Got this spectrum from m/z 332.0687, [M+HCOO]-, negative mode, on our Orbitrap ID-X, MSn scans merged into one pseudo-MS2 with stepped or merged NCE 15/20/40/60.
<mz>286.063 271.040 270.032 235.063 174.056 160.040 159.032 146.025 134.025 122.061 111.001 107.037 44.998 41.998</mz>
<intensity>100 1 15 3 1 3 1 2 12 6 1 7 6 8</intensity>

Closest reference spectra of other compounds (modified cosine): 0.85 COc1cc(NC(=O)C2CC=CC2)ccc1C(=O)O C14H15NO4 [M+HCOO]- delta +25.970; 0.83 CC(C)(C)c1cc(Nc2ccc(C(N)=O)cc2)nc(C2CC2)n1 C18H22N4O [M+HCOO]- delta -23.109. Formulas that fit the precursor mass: C7H18N3O5PS (+0.1 ppm), C11H15Cl2N5 (+0.2 ppm), C11H14ClF4NO (+1.7 ppm), C16H14ClNO2 (-2.8 ppm); 21 CHNOPSFCl formulas within 5 ppm. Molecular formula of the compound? C16H14ClNO2. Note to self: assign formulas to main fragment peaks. 286.063 C16H13ClNO2-, 270.032 C15H9ClNO2-, 160.040 C9H6NO2-, 134.025 C7H4NO2-, 122.061 C7H8NO-, 107.037 C6H5NO-, 41.998 CNO-. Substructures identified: amide; methoxy; benzene ring; aryl chloride. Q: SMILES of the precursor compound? COc1cccc(NC(=O)C=Cc2ccc(Cl)cc2)c1.
